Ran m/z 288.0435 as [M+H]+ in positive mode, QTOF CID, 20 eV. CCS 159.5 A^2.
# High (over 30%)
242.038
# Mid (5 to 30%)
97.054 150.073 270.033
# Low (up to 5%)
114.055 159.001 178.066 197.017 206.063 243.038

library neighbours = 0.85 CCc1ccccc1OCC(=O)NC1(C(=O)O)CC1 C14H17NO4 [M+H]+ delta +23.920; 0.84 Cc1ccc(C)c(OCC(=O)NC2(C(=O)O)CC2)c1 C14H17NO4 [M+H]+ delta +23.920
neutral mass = 287.0361
formula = C12H11ClFNO4
name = 1-[2-(2-chloro-4-fluorophenoxy)acetamido]cyclopropane-1-carboxylic acid
smiles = O=C(COc1ccc(F)cc1Cl)NC1(C(=O)O)CC1
